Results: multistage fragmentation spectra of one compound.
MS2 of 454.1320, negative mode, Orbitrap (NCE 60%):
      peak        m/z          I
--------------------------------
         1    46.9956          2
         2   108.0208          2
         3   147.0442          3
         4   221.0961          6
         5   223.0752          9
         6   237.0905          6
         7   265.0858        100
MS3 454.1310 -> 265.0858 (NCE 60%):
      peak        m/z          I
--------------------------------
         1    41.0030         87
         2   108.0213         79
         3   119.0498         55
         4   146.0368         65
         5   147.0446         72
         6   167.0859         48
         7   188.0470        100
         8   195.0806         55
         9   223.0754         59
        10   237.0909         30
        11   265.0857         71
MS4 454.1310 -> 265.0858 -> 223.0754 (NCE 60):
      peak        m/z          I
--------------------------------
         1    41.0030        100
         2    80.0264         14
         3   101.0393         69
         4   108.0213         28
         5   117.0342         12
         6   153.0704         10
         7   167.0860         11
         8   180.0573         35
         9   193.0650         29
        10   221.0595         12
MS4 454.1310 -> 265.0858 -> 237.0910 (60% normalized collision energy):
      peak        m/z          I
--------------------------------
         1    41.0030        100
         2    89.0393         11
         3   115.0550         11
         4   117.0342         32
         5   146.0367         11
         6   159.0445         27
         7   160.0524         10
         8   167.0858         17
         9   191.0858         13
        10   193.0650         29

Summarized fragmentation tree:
C24H24NO6S- -(C7H11NO3S)-> C17H13O3- -(C2H2O)-> C15H11O2-
C24H24NO6S- -(C7H11NO3S)-> C17H13O3- -(CO)-> C16H13O2-
Q: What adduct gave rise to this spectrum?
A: [M-H]-
Q: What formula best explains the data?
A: C24H25NO6S
Q: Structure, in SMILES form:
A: CSCCC(NC(=O)COc1ccc2c(C)c(Cc3ccccc3)c(=O)oc2c1)C(=O)O
Q: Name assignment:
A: EiM07-17099
